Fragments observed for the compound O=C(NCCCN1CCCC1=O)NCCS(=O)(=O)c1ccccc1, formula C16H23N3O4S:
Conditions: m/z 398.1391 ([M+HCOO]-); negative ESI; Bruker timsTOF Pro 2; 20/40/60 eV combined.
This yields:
pk 398.135 6
pk 184.109 100 <C8H14N3O2->
pk 167.084 2 <C8H11N2O2->
pk 155.014 7
pk 141.000 8 <C6H5O2S->
pk 84.046 4 <C4H6NO->
pk 77.039 2 <C6H5->
